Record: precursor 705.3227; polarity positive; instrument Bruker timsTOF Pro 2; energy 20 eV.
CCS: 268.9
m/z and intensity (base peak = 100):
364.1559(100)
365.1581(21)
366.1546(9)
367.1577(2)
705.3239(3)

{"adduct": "[2M+Na]+", "formula": "C17H27NO4S"}
